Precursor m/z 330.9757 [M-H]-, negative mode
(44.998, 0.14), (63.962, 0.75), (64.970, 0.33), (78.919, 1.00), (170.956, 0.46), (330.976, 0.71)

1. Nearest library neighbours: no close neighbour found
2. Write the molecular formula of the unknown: C11H13BrN2O3S
3. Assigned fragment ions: 170.956 C5H4BrN2-; 78.919 Br-; 63.962 O2S-
4. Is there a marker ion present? 78.919 = bromide
5. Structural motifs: amide, sulfone, pyridine, aryl bromide
6. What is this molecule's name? N-(5-bromopyridin-2-yl)-2-(1,1-dioxo-1lambda6-thiolan-3-yl)acetamide
7. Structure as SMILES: O=C(CC1CCS(=O)(=O)C1)Nc1ccc(Br)cn1
8. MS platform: Orbitrap ID-X, MSn scans merged into one pseudo-MS2
9. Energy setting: stepped or merged NCE 20/30/40/60
